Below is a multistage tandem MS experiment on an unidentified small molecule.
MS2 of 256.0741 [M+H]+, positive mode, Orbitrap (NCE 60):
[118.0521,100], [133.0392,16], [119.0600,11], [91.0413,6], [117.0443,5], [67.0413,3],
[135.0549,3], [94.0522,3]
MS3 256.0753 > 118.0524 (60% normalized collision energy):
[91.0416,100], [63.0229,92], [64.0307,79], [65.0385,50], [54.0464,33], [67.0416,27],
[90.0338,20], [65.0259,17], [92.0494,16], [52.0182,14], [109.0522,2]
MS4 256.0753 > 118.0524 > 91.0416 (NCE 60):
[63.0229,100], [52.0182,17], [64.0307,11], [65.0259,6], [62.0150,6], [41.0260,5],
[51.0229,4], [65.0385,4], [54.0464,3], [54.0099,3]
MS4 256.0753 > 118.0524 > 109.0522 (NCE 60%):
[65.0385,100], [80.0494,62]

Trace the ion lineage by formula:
C10H14N3O3S+ -(C3H8NO3S)-> C7H6N2+ -(CHN)-> C6H5N+
{"formula": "C10H13N3O3S", "smiles": "CC(O)CNS(=O)(=O)c1c[nH]c2ncccc12"}
